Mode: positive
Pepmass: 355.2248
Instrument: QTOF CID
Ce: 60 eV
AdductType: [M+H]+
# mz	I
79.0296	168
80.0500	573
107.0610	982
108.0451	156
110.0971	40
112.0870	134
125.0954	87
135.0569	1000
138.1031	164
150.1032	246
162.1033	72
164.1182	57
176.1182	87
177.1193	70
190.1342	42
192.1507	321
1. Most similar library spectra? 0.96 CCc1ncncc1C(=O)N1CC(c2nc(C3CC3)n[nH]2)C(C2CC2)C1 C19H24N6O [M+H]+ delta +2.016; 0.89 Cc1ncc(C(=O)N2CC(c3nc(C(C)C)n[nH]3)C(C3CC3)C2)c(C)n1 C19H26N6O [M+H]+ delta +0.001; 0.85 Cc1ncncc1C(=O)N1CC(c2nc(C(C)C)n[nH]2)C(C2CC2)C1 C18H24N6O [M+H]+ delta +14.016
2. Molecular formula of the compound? C19H26N6O
3. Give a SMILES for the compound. CCc1ncncc1C(=O)N1CC(c2nc(C(C)C)n[nH]2)C(C2CC2)C1
4. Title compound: 5-[(3R,4R)-3-cyclopropyl-4-[3-(propan-2-yl)-1H-1,2,4-triazol-5-yl]pyrrolidine-1-carbonyl]-4-ethylpyrimidine
